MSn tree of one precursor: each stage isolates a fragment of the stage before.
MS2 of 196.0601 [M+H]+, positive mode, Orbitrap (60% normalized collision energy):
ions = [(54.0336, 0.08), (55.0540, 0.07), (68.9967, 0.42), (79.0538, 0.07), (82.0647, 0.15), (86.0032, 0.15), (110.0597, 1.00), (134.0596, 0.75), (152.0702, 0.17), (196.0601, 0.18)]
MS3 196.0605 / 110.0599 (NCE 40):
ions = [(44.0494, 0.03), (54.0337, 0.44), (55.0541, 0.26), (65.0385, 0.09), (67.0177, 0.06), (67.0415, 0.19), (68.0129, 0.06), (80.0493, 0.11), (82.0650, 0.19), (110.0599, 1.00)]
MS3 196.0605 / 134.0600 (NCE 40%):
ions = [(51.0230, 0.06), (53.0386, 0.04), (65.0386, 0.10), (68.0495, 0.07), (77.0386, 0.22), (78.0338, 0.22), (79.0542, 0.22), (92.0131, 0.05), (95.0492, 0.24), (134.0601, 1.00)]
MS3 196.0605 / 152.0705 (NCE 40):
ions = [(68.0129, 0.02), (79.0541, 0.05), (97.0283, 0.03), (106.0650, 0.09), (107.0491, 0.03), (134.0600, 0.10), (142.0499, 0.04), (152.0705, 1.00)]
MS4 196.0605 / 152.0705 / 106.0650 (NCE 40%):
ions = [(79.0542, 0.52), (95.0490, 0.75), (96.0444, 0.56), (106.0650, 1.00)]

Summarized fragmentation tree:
C9H10NO4+, minus C3H2O3 gives C6H8NO+
C9H10NO4+, minus CH2O3 gives C8H8NO+
C9H10NO4+, minus CO2 gives C8H10NO2+, minus CH2O2 gives C7H8N+
{"formula": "C9H9NO4", "smiles": "O=C(O)c1c(O)cc(=O)n2c1CCC2"}
